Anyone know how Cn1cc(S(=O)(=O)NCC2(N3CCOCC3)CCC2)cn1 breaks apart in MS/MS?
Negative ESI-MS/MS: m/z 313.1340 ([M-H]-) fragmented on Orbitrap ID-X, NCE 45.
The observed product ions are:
INTENSE: 81.0451 [C4H5N2-] | MODERATE: 63.9619 [O2S-] / 64.9696 [HO2S-] / 124.0561 / 145.0068 [C4H5N2O2S-] / 285.1008 [C11H17N4O3S-] / 313.1330 [C13H21N4O3S-] | FAINT: 91.9805 [CH2NO2S-] / 220.1450
